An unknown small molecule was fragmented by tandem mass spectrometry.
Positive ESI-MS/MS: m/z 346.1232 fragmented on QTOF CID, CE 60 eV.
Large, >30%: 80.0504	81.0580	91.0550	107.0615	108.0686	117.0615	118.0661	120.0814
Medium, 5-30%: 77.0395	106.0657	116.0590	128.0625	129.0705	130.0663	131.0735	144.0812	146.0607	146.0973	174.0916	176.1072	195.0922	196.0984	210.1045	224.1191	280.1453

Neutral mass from [M+H]+: 346.1232 - 1.0073 = 345.1159 Da.
10 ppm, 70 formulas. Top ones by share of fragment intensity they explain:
C14H20FN3O4S +0.2 ppm, 95%
C12H14F3N7O2 -0.5 ppm, 94%
C10H19N9OS2 +1.5 ppm, 98%
C17H19N3O3S +3.5 ppm, 100%
C15H16FN7S -3.7 ppm, 99%
With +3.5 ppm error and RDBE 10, C17H19N3O3S fits the fragments better than the alternatives.
Assign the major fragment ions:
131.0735 C9H9N+, loss of C8H11N2O3S
130.0663 C9H8N+, loss of C8H12N2O3S
120.0814 C8H10N+, loss of C9H10N2O3S
118.0661 C8H8N+, loss of C9H12N2O3S
108.0686 C6H8N2+, loss of C11H12NO3S
107.0615 C6H7N2+, loss of C11H13NO3S
106.0657 C7H8N+, loss of C10H12N2O3S
91.0550 C7H7+, loss of C10H13N3O3S
80.0504 C5H6N+, loss of C12H14N2O3S
Cleaved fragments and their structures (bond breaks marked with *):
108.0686 *Nc1ccc(C)cn1
107.0615 *Nc1ccc(C)cn1
91.0550 *c1ccc(*)c(C)c1
80.0504 *c1ccc(*)nc1
Identified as 2-methyl-N-(5-methylpyridin-2-yl)-4-(2-oxopyrrolidin-1-yl)benzene-1-sulfonamide (C17H19N3O3S); SMILES: Cc1ccc(NS(=O)(=O)c2ccc(N3CCCC3=O)cc2C)nc1
